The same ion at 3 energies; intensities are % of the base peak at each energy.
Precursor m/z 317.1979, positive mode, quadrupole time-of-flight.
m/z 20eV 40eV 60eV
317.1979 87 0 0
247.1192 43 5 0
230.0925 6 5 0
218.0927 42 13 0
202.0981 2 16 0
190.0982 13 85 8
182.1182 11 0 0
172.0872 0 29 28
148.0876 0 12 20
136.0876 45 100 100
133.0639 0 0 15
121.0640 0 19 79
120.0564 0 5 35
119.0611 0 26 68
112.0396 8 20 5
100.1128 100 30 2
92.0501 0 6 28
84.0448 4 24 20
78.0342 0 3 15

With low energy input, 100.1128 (C6H14N+) is the prominent product ion; with high energy input, 136.0876 (C7H10N3+) is.
{"adduct": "[M+H]+", "formula": "C17H24N4O2", "smiles": "CCC(CC)N1CC(C(=O)Nc2nccnc2C2CC2)CC1=O"}
